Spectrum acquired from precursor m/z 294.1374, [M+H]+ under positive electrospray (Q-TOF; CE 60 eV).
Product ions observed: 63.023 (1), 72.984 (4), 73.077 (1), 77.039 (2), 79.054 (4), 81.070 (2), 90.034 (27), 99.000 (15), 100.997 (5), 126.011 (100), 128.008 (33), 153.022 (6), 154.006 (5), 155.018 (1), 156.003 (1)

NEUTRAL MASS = 293.1295
PRECURSOR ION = C15H21ClN3O+
FRAGMENTS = 153.022 C7H6ClN2+, 126.011 C6H5ClN+, 90.034 C6H4N+
FORMULA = C15H20ClN3O
RDBE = 7
GROUPS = amide, secondary amine, pyridine, aryl chloride
SMILES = O=C(Cc1ccc(Cl)cn1)N1CCNCCC12CCC2
NAME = 2-(5-chloropyridin-2-yl)-1-{5,8-diazaspiro[3.6]decan-5-yl}ethan-1-one
